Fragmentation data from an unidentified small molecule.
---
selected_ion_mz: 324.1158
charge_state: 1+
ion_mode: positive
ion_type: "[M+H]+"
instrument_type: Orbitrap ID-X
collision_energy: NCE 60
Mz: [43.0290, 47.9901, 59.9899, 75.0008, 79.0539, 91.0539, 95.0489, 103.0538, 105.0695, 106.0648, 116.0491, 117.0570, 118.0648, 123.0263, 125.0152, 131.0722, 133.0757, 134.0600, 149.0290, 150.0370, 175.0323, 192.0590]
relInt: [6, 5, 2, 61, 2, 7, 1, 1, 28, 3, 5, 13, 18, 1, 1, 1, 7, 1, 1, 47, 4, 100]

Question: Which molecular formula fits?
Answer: C18H17N3OS
Question: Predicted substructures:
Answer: amide; benzene ring
Question: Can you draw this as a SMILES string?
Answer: Cc1ccccc1-c1nnc(NC(=O)CCc2ccccc2)s1
